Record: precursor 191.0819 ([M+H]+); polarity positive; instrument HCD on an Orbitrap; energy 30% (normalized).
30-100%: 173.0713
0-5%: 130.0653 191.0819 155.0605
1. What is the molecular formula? C10H10N2O2
2. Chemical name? Chrysogine
3. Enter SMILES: CC(O)c1nc(=O)c2ccccc2[nH]1
